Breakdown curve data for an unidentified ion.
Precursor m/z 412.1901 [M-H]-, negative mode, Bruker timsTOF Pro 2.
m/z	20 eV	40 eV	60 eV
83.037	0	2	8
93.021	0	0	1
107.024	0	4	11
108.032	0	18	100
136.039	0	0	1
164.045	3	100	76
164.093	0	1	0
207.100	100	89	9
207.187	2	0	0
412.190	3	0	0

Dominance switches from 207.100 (C8H11N6O-) to 108.032 (C3H2N5-) across the collision energy range.
fragments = 207.100 C8H11N6O-; 164.045 C7H6N3O2-; 108.032 C3H2N5-
formula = C20H24FN7O2
smiles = CC(C)C(NC(=O)NC1CCC(c2ccc(F)cc2)C1)c1nc(-c2nnc[nH]2)no1
